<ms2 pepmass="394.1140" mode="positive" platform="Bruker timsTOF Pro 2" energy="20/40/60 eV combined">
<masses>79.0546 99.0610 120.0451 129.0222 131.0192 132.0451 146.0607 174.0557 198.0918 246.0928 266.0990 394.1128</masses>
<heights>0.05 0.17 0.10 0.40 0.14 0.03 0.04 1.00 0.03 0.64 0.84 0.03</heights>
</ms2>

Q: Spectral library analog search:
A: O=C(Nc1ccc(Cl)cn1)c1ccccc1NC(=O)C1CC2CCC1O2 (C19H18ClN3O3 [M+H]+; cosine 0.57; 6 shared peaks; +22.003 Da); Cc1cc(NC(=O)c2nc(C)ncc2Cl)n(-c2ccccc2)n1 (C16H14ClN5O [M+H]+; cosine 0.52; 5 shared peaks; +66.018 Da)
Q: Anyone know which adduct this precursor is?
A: [M+H]+
Q: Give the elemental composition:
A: C19H18ClF2N3O2
Q: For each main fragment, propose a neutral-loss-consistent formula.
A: 266.0990 C14H14F2NO2+, 246.0928 C14H13FNO2+, 174.0557 C10H8NO2+
Q: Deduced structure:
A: O=C(Nc1ccc(Cl)cn1)c1ccccc1NC(=O)C1CCC(F)(F)CC1
Q: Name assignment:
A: N-(5-chloropyridin-2-yl)-2-(4,4-difluorocyclohexaneamido)benzamide
